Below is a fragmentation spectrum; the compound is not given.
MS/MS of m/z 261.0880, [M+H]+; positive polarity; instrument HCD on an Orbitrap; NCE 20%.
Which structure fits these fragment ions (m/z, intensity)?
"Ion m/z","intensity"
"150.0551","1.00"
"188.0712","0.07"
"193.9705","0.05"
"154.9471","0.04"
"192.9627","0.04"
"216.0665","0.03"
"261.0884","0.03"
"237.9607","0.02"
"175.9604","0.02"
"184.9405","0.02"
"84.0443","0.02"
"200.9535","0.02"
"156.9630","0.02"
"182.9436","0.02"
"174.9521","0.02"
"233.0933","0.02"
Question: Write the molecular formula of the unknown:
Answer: C13H12N2O4
Question: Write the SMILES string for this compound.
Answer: O=C1CCC(N2Cc3cc(O)ccc3C2=O)C(=O)N1
